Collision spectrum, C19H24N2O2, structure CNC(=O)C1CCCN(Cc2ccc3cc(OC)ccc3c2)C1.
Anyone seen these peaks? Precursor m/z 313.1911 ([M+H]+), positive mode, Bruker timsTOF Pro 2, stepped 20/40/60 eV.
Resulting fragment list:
<pre>
128.0629;29 C10H8+
156.0578;5 C11H8O+
171.0813;100 C12H11O+
313.1910;10 C19H25N2O2+
</pre>
Collision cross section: 179.8
